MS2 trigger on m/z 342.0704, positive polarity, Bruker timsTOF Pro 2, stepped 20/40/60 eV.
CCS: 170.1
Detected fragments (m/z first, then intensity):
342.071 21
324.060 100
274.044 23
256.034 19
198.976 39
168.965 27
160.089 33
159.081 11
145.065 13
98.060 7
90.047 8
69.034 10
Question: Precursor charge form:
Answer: [M+H]+
Question: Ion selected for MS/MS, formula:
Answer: C15H21BrNO3+
Question: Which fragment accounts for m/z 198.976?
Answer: C8H8BrO+
Question: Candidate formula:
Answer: C15H20BrNO3
Question: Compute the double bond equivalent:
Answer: 6
Question: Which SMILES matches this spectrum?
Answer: COc1ccc(Br)cc1CC(CO)CNC(=O)C1CC1
